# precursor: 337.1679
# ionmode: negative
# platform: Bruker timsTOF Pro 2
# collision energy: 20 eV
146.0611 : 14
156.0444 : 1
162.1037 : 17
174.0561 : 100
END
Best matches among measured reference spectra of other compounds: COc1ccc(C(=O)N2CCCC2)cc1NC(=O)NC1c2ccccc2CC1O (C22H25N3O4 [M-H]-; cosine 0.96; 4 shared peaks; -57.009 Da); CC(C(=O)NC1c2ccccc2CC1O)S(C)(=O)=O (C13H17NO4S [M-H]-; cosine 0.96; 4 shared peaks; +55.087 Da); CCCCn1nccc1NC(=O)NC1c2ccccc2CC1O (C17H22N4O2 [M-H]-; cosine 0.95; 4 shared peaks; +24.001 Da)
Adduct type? [M-H]-
Neutral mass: 338.1743
What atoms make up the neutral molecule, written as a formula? C19H22N4O2
Major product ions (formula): 174.0561 C10H8NO2-; 162.1037 C9H12N3-; 146.0611 C9H8NO-
Which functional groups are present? alcohol; urea; benzene ring; pyridine; pyrrolidine
SMILES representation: O=C(Nc1cccnc1N1CCCC1)NC1c2ccccc2CC1O
